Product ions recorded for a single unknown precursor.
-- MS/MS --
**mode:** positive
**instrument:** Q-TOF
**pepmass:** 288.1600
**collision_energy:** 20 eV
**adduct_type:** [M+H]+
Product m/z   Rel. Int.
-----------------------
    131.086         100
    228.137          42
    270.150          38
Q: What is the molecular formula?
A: C17H21NO3
Q: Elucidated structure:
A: Cc1cccc(C2(C(=O)N3CCCC3CC(=O)O)CC2)c1
Q: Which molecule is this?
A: 2-{1-[1-(3-methylphenyl)cyclopropanecarbonyl]pyrrolidin-2-yl}acetic acid
